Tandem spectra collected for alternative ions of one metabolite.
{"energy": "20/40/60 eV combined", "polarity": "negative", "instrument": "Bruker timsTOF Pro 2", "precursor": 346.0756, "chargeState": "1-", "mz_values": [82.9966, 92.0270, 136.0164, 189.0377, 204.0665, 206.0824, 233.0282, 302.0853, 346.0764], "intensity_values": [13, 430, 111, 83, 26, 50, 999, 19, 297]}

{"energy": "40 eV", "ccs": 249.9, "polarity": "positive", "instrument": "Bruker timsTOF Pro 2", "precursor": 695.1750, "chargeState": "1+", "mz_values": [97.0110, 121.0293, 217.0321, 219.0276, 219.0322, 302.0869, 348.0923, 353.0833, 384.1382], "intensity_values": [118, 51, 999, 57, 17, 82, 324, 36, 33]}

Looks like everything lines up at 347.0829 from 346.0756 as [M-H]-, 347.0839 from 695.1750 as [2M+H]+ neutral.
formula: C17H17NO5S
fragments: from the [M-H]- precursor, 206.0824 C11H12NO3-, 189.0377 C11H9OS-, 92.0270 C6H4O-
smiles: O=C(O)C1COCCN1C(=O)c1cccc(OCc2cccs2)c1
